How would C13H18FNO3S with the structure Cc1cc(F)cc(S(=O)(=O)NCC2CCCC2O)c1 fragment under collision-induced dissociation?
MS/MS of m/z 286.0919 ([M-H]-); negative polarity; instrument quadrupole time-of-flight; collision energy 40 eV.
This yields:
strong (>30%): 124.057 188.019
medium (5-30%): 109.047 173.008
weak (<5%): 79.982 104.052 125.041
